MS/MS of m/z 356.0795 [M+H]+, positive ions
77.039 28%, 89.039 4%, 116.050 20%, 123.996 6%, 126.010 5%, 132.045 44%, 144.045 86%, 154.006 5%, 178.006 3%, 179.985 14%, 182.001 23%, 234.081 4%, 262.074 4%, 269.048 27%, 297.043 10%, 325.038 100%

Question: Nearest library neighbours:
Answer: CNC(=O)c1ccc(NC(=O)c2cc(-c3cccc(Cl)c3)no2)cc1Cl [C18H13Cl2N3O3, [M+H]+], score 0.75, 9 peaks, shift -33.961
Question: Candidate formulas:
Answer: C18H14ClN3O3 (-0.4 ppm), C10H19FN5O2PS2 (+5.8 ppm), C16H11ClFN7 (-7.4 ppm); 109 CHNOPSFCl formulas within 10 ppm
Question: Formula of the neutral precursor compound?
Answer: C18H14ClN3O3
Question: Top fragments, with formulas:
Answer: 325.038 C17H10ClN2O3+, 269.048 C15H10ClN2O+, 144.045 C9H6NO+, 132.045 C8H6NO+, 77.039 C6H5+
Question: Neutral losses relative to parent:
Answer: CH5N (methylamine) to 325.038
Question: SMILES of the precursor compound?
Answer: CNC(=O)c1ccc(Cl)cc1NC(=O)c1cc(-c2ccccc2)no1
Question: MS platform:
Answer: Bruker timsTOF Pro 2
Question: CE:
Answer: 20/40/60 eV combined
Question: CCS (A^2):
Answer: 269.0
